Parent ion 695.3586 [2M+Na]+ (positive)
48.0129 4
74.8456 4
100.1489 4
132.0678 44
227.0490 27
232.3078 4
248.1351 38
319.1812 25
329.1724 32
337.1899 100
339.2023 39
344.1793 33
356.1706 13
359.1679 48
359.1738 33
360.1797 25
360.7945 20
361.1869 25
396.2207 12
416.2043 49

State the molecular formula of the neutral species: C18H25FN2O3. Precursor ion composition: C36H50F2N4NaO6+. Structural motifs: urea; benzene ring; aryl fluoride. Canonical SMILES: CC1CC(CNC(=O)NCc2cccc(OC3CC3)c2F)C(C)O1. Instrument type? Bruker timsTOF Pro 2. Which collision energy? 40 eV. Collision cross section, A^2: 250.6.
